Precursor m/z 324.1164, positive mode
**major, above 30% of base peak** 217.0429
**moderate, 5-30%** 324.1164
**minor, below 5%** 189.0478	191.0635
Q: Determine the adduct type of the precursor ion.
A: [M+H]+
Q: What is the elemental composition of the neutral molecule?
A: C18H17N3OS
Q: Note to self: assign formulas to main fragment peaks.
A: 217.0429 C11H9N2OS+, 189.0478 C10H9N2S+
Q: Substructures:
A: amide; thioether; benzene ring
Q: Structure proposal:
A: c1ccc(CNC(=O)CSc2nc3ccccc3nc2C)cc1
Q: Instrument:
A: Orbitrap ID-X
Q: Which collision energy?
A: NCE 20
